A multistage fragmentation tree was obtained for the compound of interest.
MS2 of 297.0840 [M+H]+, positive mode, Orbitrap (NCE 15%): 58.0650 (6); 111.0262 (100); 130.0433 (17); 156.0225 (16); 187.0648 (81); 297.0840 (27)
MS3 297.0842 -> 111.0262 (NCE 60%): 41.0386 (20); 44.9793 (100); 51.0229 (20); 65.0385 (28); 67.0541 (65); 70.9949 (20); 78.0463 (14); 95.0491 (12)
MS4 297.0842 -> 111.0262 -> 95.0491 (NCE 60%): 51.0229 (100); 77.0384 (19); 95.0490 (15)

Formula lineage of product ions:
C12H17N4OS2+ -(C6H10N4OS)-> C6H7S+
Give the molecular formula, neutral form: C12H16N4OS2
Which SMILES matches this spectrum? c1(NC(=O)N(C)C(C)c2cccs2)nnc(CC)s1
Common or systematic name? 3-(5-ethyl-1,3,4-thiadiazol-2-yl)-1-methyl-1-[1-(thiophen-2-yl)ethyl]urea
